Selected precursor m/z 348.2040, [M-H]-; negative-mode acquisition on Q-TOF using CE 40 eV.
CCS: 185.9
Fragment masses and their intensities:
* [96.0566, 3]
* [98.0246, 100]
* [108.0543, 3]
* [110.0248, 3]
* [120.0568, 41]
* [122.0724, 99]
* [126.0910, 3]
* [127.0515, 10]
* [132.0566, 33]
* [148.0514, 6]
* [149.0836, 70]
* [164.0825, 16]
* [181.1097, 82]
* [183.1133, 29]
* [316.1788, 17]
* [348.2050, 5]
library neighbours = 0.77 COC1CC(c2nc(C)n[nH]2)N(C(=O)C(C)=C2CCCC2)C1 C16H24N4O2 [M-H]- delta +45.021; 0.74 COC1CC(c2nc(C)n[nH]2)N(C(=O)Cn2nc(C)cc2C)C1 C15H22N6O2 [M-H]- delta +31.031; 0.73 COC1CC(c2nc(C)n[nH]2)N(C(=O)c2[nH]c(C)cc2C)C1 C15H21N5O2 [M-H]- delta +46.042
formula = C17H27N5O3
fragments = 181.1097 C8H13N4O-, 149.0836 C7H9N4-, 122.0724 C6H8N3-, 120.0568 C6H6N3-, 98.0246 C4H4NO2-
smiles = COC1CC(c2nc(C)n[nH]2)N(C(=O)C2CC(=O)N(C(C)(C)C)C2)C1
